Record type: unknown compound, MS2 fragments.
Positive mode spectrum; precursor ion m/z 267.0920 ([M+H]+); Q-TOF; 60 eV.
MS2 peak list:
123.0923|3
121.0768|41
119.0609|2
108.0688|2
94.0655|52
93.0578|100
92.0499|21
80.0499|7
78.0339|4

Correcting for [M+H]+, the parent compound comes out at 267.0920 - 1.0073 = 266.0847 Da.
Searched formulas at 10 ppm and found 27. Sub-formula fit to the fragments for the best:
C19H10N2 +1.2 ppm, 100%
C6H9F3N8O -1.6 ppm, 100%
C11H11F5N2 +1.8 ppm, 100%
C11H14N4O2S +3.7 ppm, 100%
In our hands C11H14N4O2S and C19H10N2 covered the product ions equally; we went with C11H14N4O2S (+3.7 ppm, RDBE 7).
Product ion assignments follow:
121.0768 C7H9N2+, loss of C4H6N2O2S
94.0655 C6H8N+, loss of C5H7N3O2S
93.0578 C6H7N+, loss of C5H8N3O2S
92.0499 C6H6N+, loss of C5H9N3O2S
80.0499 C5H6N+, loss of C6H9N3O2S
78.0339 C5H4N+, loss of C6H11N3O2S
Fragment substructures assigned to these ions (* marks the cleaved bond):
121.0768 *N(C)c1cccc(C)n1
94.0655 *c1cccc(C)n1
93.0578 *c1cccc(C)n1
92.0499 *c1cccc(C)n1
With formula C11H14N4O2S, the structure that explains the spectrum is N(C)(c1cccc(C)n1)S(=O)(=O)c1cnc(C)[nH]1.
